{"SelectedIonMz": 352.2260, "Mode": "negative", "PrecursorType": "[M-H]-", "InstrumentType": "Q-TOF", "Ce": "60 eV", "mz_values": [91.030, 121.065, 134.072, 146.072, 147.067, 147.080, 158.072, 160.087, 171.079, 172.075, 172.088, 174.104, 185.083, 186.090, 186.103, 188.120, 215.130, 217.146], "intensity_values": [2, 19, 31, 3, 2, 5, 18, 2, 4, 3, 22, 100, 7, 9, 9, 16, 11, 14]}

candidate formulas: C16H36NO5P (+0.5 ppm), C19H27N7 (+1.4 ppm), C15H33ClFN5O (-7.0 ppm), C18H34F3NS (-8.9 ppm), C19H32FN3S (+9.0 ppm); 26 CHNOPSFCl formulas within 10 ppm
formula: C19H27N7
fragments: 174.104 C10H12N3-; 172.088 C10H10N3-; 134.072 C7H8N3-
smiles: c1c(CN2CC(c3nc(C4CC4)n[nH]3)C(C3CC3)C2)nnn1C1CCC1
